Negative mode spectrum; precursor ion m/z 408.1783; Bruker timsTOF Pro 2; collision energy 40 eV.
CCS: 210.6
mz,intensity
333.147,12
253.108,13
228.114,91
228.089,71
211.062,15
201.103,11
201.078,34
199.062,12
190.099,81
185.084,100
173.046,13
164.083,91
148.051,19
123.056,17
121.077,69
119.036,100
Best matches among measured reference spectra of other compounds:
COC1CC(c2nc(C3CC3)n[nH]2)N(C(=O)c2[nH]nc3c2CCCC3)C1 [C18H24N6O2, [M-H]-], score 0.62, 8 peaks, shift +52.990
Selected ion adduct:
[M-H]-
Neutral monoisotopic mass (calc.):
409.1862
Chemical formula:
C20H23N7O3
Structure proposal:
COC1(c2nc(-c3cnccn3)no2)CCN(C(=O)c2[nH]nc3c2CCCC3)CC1
